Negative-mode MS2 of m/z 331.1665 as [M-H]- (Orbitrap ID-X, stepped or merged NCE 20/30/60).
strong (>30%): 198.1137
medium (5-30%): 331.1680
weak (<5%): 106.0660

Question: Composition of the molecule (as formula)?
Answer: C18H24N2O4
Question: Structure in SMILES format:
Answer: Cc1ccncc1CC(=O)N1CCC(C2CCC(C(=O)O)O2)CC1
